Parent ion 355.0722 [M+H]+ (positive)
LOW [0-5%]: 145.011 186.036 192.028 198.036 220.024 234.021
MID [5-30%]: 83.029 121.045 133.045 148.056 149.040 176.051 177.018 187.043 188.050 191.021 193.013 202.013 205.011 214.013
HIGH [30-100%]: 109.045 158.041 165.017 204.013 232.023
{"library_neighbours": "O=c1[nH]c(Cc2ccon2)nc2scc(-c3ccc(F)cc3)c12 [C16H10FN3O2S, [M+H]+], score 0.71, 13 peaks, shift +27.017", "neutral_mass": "354.0638", "formula": "C19H12F2N2OS", "precursor_ion": "C19H13F2N2OS+", "smiles": "O=c1[nH]c(Cc2ccc(F)cc2)nc2scc(-c3ccc(F)cc3)c12", "instrument": "Bruker timsTOF Pro 2", "collision_energy": "60 eV", "ccs": "181.5"}
